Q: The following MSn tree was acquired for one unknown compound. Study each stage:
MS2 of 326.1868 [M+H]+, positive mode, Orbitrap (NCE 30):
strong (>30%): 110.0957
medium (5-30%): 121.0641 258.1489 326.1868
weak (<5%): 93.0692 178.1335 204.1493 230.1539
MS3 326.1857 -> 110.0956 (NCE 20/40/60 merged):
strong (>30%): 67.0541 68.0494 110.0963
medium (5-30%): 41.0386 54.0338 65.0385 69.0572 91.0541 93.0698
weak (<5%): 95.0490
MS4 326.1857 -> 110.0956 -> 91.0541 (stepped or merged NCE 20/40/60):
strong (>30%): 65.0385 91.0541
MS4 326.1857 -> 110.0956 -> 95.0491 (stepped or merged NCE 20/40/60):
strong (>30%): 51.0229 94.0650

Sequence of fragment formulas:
C19H24N3O2+ -(C12H12N2O2)-> C7H12N+ -(H5N)-> C7H7+
Neutral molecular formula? C19H23N3O2. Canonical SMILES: CC(Oc1ccccc1)C(=O)N1C2CCC1CC(n1cccn1)C2.
